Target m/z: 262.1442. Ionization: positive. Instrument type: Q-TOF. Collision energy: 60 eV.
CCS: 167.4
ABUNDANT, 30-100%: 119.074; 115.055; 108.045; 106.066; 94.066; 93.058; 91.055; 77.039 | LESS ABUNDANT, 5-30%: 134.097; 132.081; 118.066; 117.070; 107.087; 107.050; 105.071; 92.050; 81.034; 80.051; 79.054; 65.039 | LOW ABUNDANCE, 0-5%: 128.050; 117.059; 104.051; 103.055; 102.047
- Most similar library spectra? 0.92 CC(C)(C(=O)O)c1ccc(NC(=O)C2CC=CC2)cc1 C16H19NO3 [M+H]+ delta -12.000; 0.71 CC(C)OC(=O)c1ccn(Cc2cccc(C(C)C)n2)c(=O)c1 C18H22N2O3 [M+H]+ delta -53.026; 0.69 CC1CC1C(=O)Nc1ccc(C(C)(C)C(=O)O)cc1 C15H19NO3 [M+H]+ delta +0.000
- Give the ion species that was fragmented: [M+H]+
- Which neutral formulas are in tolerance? C8H19N7OS (-1.0 ppm), C15H19NO3 (+1.6 ppm), C10H20ClN5O (+4.9 ppm), C10H19F4NO2 (+6.6 ppm); 9 CHNOPSFCl formulas within 10 ppm
- Anyone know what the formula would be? C15H19NO3
- What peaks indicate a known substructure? 77.039 = phenyl
- Write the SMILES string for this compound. C=CCCC(=O)Nc1ccc(C(C)(C)C(=O)O)cc1
